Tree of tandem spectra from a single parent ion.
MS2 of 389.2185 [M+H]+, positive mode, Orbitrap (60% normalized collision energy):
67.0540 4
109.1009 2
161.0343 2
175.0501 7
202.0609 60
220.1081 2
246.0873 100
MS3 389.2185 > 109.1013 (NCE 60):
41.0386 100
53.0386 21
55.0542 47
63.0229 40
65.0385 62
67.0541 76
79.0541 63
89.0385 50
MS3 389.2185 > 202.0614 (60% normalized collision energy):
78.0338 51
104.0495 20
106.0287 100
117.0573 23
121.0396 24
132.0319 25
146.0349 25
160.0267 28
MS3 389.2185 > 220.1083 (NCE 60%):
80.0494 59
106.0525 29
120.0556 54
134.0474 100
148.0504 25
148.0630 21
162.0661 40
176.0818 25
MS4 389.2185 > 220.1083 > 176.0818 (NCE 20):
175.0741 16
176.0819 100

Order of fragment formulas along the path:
C20H29N4O4+ -(C12H16N4O4)-> C8H13+
C20H29N4O4+ -(C10H21NO2)-> C10H8N3O2+
C20H29N4O4+ -(C9H15NO2)-> C11H14N3O2+ -(C2H4O)-> C9H10N3O+
{"formula": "C20H28N4O4", "name": "1-[(1-hydroxycycloheptyl)methyl]-3-[2-(morpholin-4-yl)-1,3-benzoxazol-6-yl]urea", "smiles": "O=C(NCC1(O)CCCCCC1)Nc1ccc2nc(N3CCOCC3)oc2c1"}
